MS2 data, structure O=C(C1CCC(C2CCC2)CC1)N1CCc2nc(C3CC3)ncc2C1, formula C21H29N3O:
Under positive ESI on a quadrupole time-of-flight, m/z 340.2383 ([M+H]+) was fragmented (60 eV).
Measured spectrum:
+++ above 30% of base peak: 67.054 [C5H7+], 79.054 [C6H7+], 80.050 [C5H6N+], 81.070 [C6H9+], 82.065 [C5H8N+], 95.086 [C7H11+], 109.076, 147.092 [C9H11N2+], 159.092 [C10H11N2+], 176.119 [C10H14N3+]
++ 5-30%: 77.039 [C6H5+], 91.055 [C7H7+], 92.050 [C6H6N+], 93.070 [C7H9+], 120.081 [C8H10N+], 130.066 [C9H8N+], 132.068 [C8H8N2+], 133.075 [C8H9N2+], 149.108 [C9H13N2+], 174.103 [C10H12N3+]
Collision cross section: 199.0
